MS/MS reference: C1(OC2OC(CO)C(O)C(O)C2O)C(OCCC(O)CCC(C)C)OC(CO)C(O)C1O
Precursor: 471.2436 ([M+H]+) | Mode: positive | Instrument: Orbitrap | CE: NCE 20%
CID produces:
69.0697/0.12 = C5H9+
85.0282/0.16 = C4H5O2+
97.0283/0.03 = C5H5O2+
111.1167/0.17 = C8H15+
127.0389/0.09 = C6H7O3+
129.1273/0.93 = C8H17O+
145.0496/0.33 = C6H9O4+
147.1380/1.00 = C8H19O2+
163.0604/0.12 = C6H11O5+
